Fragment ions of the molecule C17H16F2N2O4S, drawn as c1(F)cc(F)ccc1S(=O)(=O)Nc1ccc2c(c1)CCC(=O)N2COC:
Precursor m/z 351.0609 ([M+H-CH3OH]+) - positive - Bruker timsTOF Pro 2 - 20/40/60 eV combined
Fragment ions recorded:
#	m/z	Int.
1	118.066	24
2	119.074	50
3	131.061	10
4	145.077	73
5	146.084	100
6	174.079	8
7	323.066	92
8	351.061	19
